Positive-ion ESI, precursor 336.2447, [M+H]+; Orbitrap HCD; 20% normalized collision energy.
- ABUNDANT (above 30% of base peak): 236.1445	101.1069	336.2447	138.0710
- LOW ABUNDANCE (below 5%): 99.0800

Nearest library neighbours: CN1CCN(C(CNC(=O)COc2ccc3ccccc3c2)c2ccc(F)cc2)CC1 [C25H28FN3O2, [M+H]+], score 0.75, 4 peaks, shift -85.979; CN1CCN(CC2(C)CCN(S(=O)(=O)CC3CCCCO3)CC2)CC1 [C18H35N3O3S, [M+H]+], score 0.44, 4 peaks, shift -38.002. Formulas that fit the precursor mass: C19H30FN3O (+0.4 ppm), C21H34ClN (-1.7 ppm), C16H31F2N3O2 (-3.0 ppm), C22H29N3 (+3.8 ppm), C12H27F2N9 (+5.0 ppm); 6 CHNOPSFCl formulas within 5 ppm. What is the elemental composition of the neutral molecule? C19H30FN3O. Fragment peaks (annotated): 236.1445 C14H19FNO+, 138.0710 C8H9FN+, 101.1069 C5H13N2+, 99.0800 C6H11O+. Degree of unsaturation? 6. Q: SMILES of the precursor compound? CN1CCN(C(CNC(=O)CC(C)(C)C)c2ccc(F)cc2)CC1.
